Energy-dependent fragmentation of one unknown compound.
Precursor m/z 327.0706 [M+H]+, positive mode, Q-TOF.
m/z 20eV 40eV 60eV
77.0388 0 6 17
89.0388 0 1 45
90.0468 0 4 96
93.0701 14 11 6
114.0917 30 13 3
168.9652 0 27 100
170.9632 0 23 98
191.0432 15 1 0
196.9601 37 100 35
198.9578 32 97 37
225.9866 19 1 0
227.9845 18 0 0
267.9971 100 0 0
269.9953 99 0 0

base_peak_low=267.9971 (C11H11BrNO2+); base_peak_high=168.9652 (C7H6Br+)
Product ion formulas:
267.9971 C11H11BrNO2+; 225.9866 C9H9BrNO+; 196.9601 C8H6BrO+; 168.9652 C7H6Br+; 114.0917 C6H12NO+; 93.0701 C7H9+; 90.0468 C7H6+; 89.0388 C7H5+
Elemental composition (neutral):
C14H19BrN2O2
Top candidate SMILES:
CCCNC(=O)CCNC(=O)c1cc(C)cc(Br)c1
Name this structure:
3-[(3-bromo-5-methylphenyl)formamido]-N-propylpropanamide
